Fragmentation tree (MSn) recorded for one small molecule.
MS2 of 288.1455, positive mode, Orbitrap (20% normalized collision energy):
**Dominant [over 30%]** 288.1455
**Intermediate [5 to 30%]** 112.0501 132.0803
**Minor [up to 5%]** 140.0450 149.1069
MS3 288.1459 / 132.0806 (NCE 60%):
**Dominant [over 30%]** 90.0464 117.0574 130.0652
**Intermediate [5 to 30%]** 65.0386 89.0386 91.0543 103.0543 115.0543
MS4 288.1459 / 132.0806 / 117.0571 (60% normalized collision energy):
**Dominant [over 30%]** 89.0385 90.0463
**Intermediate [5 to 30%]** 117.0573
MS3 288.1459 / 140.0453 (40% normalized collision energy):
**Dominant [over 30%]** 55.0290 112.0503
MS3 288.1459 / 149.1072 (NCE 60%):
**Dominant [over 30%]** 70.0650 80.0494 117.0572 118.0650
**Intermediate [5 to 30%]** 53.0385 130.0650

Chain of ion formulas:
C14H18N5O2+, minus C5H8N4O2 gives C9H10N+, minus CH3 gives C8H7N+
C14H18N5O2+, minus C9H12N2 gives C5H6N3O2+
C14H18N5O2+, minus C5H5N3O2 gives C9H13N2+
Adduct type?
[M+H]+
Which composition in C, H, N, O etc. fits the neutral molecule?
C14H17N5O2
Q: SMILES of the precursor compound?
Cn1cnn(CC(=O)N2CCCC2c2cccnc2)c1=O
